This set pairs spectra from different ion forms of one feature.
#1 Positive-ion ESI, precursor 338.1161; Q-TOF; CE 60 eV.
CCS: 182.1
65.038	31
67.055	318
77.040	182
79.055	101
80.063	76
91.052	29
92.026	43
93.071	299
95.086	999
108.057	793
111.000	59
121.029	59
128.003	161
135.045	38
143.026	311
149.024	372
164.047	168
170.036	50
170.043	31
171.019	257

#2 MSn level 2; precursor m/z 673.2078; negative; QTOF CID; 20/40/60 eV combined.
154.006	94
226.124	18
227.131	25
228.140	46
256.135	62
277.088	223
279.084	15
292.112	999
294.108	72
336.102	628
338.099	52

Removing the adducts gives 337.1088 from 338.1161 as [M+H]+; 337.1075 from 673.2078 as [2M-H]-.
FORMULA: C17H20ClNO4
FRAGMENTS: from the [2M-H]- precursor, 292.112 C16H19ClNO2-, 256.135 C16H18NO2-, 228.140 C15H18NO-, 154.006 C7H5ClNO-
SMILES: COc1ccc(C(NC(=O)C2CCC=CCC2)C(=O)O)cc1Cl
NAME: 2-(3-chloro-4-methoxyphenyl)-2-[(cyclohept-4-en-1-yl)formamido]acetic acid
